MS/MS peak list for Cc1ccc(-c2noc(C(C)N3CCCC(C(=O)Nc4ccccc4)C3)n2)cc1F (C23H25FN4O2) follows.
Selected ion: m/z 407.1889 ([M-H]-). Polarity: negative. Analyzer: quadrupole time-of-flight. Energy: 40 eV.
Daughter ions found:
92.0513	22
203.1194	10	C12H15N2O-
229.1349	100	C14H17N2O-
CCS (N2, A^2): 210.7
